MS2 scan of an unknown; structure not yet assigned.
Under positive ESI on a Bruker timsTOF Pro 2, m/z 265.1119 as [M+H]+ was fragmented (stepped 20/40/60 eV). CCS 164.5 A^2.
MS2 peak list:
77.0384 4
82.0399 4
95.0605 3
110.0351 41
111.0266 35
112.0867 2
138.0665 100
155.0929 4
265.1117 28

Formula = C12H16N4OS
Smiles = CCn1cc(NC(=O)NC(C)c2cccs2)cn1
